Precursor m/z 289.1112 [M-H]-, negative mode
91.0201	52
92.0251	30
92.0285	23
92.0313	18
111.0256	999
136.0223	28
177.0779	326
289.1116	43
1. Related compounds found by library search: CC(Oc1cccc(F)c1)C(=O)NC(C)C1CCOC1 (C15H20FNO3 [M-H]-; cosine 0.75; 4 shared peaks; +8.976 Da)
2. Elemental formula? C14H15FN4O2
3. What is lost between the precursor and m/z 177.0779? C6H5FO
4. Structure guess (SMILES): CCNC(=O)CNc1nccc(Oc2ccc(F)cc2)n1
5. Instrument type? Bruker timsTOF Pro 2
6. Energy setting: 20/40/60 eV combined
7. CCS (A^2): 171.0
